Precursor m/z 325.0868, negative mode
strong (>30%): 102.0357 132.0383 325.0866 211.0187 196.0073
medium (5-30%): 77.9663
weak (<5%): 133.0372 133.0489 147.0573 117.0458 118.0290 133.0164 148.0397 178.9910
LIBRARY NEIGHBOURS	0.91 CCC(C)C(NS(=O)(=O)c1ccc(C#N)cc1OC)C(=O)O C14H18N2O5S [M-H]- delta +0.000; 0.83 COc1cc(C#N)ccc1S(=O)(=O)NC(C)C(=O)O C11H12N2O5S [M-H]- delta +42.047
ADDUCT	[M-H]-
CANDIDATE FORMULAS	C11H20Cl2F4N2 (+0.3 ppm), C14H18N2O5S (+1.3 ppm), C7H15F5N6OS (-2.3 ppm), C10H12ClFN10 (+6.7 ppm); 75 CHNOPSFCl formulas within 10 ppm
FORMULA	C14H18N2O5S
SMILES	N(C(CC(C)C)C(=O)O)S(=O)(=O)c1ccc(C#N)cc1OC
NAME	(2S)-2-(4-cyano-2-methoxybenzenesulfonamido)-4-methylpentanoic acid
INSTRUMENT	Bruker timsTOF Pro 2
COLLISION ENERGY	20/40/60 eV combined
CCS	172.1
